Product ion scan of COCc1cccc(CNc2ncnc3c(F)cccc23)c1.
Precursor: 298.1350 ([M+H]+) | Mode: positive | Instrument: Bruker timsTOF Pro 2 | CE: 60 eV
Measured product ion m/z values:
Product m/z: 77.039,79.054,91.055,103.054,105.070
RA: 93.4,82.2,2.5,59.1,100.0
annotation: C6H5+,C6H7+,C7H7+,C8H7+,C8H9+
Ion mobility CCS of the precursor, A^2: 172.2
